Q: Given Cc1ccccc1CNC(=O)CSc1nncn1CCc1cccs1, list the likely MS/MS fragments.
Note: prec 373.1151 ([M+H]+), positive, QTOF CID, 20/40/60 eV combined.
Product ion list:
77.0385, 0.156 (C6H5+); 105.0703, 0.499 (C8H9+); 111.0267, 1.000 (C6H7S+); 252.0262, 0.486 (C10H10N3OS2+); 373.1158, 0.433 (C18H21N4OS2+)
